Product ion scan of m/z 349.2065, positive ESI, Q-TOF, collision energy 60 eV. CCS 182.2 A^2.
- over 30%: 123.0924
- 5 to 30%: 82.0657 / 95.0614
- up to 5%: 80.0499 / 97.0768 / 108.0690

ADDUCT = [M+H]+
FORMULA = C18H28N4OS
SMILES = CCc1nn(C)cc1CN1CCOC(c2nc(C(C)(C)C)cs2)C1
